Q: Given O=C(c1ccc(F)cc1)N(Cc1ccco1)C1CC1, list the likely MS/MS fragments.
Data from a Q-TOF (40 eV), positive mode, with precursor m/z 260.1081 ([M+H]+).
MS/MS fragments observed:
[81.033, 100];[95.029, 20];[123.025, 59]
